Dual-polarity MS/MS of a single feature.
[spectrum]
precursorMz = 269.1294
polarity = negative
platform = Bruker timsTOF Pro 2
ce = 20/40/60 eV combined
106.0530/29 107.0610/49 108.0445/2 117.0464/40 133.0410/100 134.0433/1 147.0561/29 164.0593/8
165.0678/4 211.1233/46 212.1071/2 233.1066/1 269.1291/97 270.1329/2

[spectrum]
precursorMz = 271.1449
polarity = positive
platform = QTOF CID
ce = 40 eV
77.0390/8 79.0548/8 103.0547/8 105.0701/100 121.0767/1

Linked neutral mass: 270.1367 from 269.1294 as [M-H]-; 270.1376 from 271.1449 as [M+H]+
Give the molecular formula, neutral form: C16H18N2O2
Major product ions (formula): from the [M-H]- precursor, 211.1233 C14H15N2-, 133.0410 C7H5N2O-, 117.0464 C7H5N2-, 107.0610 C6H7N2-, 106.0530 C6H6N2-
Output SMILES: c1ccc(NCc2ccccc2C)c(NC(=O)CO)c1
What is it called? 2-hydroxy-N-(2-{[(2-methylphenyl)methyl]amino}phenyl)acetamide
